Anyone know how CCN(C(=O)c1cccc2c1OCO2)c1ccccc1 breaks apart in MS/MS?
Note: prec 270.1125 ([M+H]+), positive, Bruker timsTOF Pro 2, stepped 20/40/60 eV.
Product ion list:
65.039	8
77.039	4
120.045	6
121.029	6
148.076	3
149.024	100
270.113	36
